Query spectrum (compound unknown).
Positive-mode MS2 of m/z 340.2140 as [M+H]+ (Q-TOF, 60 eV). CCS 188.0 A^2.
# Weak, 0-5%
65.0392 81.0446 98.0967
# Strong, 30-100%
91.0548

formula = C19H25N5O
smiles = c1cccc(Cn2ccnc2CNC(=O)N2CCN(C3CC3)CC2)c1
